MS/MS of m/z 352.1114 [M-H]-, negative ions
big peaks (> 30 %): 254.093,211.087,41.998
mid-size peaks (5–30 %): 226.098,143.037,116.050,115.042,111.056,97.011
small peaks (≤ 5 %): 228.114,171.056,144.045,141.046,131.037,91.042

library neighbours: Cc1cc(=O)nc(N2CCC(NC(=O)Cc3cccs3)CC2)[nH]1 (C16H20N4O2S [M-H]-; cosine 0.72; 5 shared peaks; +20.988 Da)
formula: C19H19N3O2S
diagnostic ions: 41.998 = cyanate
smiles: O=C(Cc1ccsc1)NC1CCN(C(=O)c2ccc3cc[nH]c3c2)C1
instrument: Orbitrap ID-X
collision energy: NCE 60%
